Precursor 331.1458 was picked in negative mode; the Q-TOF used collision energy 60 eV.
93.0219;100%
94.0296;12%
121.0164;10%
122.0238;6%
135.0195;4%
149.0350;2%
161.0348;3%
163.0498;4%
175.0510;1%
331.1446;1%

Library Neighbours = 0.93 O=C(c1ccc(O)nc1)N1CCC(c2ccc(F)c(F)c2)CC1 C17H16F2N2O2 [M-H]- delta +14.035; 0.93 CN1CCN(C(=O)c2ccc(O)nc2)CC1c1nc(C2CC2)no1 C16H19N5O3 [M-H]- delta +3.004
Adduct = [M-H]-
Formula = C21H20N2O2
Fragments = 163.0498 C8H7N2O2-, 161.0348 C8H5N2O2-, 135.0195 C6H3N2O2-, 122.0238 C6H4NO2-, 121.0164 C6H3NO2-, 94.0296 C5H4NO-, 93.0219 C5H3NO-
Smiles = O=C(c1ccc(O)nc1)N1CCC(c2cccc3ccccc23)CC1
